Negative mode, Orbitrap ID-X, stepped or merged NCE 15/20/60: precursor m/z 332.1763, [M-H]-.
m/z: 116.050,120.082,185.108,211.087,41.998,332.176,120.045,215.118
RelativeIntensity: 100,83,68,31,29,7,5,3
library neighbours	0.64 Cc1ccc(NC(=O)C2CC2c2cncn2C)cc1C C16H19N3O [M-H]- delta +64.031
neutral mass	333.1841
formula	C21H23N3O
fragments	185.108 C12H13N2-; 120.082 C8H10N-; 116.050 C8H6N-
diagnostic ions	41.998 = cyanate
groups	nitrile, urea, benzene ring, pyrrolidine
smiles	CCc1ccc(NC(=O)N2CCCC2C(C#N)c2ccccc2)cc1
